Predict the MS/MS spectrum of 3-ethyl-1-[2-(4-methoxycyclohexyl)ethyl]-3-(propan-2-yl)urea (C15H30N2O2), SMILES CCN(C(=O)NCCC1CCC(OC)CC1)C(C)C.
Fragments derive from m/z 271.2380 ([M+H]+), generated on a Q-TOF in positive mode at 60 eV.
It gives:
(72.0448,21) = C3H6NO+;(77.0385,30) = C6H5+;(79.0545,100) = C6H7+;(81.0704,92) = C6H9+;(91.0539,13) = C7H7+;(95.0862,27) = C7H11+;(109.1015,13) = C8H13+;(124.1125,11) = C8H14N+
